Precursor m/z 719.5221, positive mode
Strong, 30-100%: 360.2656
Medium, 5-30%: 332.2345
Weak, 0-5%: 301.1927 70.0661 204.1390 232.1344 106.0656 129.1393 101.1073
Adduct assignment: [2M+H]+. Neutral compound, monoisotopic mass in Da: 359.2573. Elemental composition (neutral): C21H33N3O2. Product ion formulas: 360.2656 C21H34N3O2+; 332.2345 C19H30N3O2+; 301.1927 C18H25N2O2+. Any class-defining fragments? 70.0661 = pyrrolinium (proline/pyrrolidine immonium). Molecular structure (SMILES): CCN(C)C1CCN(C(=O)Cc2ccc(NC(=O)CC(C)(C)C)cc2)C1. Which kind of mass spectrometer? Bruker timsTOF Pro 2. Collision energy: 60 eV. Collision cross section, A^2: 274.1.
